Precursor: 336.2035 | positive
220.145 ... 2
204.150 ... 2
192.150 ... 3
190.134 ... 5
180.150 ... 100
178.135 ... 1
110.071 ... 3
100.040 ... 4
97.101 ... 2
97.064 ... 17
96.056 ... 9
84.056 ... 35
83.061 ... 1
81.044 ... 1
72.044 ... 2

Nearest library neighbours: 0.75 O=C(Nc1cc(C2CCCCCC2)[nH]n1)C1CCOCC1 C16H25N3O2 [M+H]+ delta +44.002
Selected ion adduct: [M+H]+
What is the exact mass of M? 335.1957
Which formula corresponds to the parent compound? C16H25N5O3
Which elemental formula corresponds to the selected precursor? C16H26N5O3+
Degree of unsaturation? 7
Molecular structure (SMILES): CC(=O)NCC(=O)NCC(=O)Nc1cc(CC2CCCCC2)n[nH]1
Which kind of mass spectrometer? Bruker timsTOF Pro 2
Energy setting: 60 eV
Collision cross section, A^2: 186.1
